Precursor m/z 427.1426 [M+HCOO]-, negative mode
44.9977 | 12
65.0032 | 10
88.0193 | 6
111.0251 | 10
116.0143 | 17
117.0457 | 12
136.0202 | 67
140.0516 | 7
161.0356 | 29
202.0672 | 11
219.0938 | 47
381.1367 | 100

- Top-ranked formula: C20H19FN4O3
- Exercise: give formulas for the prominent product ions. 381.1367 C20H18FN4O3-, 219.0938 C12H12FN2O-, 161.0356 C8H5N2O2-, 136.0202 C7H3FNO-, 116.0143 C7H2NO-
- Suggested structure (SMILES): O=C(NCC(=O)N1CCC(c2noc3cc(F)ccc23)CC1)c1cccnc1
- Instrument: Orbitrap ID-X, MSn scans merged into one pseudo-MS2
- CE: stepped or merged NCE 15/20/40/60
